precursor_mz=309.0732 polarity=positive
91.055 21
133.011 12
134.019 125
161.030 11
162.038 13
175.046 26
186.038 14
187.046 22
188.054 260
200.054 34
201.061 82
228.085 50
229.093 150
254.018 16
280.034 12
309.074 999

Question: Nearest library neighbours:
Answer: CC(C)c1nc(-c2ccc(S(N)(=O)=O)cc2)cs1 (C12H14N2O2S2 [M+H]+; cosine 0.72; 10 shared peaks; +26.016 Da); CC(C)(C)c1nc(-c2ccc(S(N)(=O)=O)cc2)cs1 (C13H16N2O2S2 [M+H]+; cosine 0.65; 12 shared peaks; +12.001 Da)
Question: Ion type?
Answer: [M+H]+
Question: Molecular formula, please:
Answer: C14H16N2O2S2
Question: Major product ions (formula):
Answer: 229.093 C14H15NS+; 228.085 C14H14NS+; 201.061 C12H11NS+; 200.054 C12H10NS+; 188.054 C11H10NS+; 134.019 C8H6S+
Question: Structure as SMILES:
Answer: O=S(N)(=O)c1ccc(-c2csc(C3CCCC3)n2)cc1
Question: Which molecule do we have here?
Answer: 4-(2-cyclopentyl-1,3-thiazol-4-yl)benzene-1-sulfonamide
Question: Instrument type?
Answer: Bruker timsTOF Pro 2
Question: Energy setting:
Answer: stepped 20/40/60 eV
Question: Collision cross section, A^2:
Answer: 177.7
